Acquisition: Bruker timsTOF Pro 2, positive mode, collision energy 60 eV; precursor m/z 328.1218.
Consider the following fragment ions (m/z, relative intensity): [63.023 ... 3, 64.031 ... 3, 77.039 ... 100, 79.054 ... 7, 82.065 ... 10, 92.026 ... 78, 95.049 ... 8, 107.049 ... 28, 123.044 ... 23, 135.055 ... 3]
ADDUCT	[M+H]+
FORMULA	C15H21NO5S
SMILES	CCOC(=O)C1CCN(S(=O)(=O)c2ccc(OC)cc2)CC1
NAME	ethyl 1-(4-methoxybenzenesulfonyl)piperidine-4-carboxylate
